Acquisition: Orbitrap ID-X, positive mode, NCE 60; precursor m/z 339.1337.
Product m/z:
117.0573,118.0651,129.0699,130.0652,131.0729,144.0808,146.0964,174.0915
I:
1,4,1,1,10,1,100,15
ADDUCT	[M+H]+
NEUTRAL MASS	338.1267
PRECURSOR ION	C19H19N2O4+
FORMULA	C19H18N2O4
NAME	N-(2H-1,3-BENZODIOXOL-5-YL)-2-(3,3-DIMETHYL-2-OXO-2,3-DIHYDRO-1H-INDOL-1-YL)ACETAMIDE
SMILES	C1Oc2ccc(NC(=O)CN3C(=O)C(C)(C)c4ccccc43)cc2O1
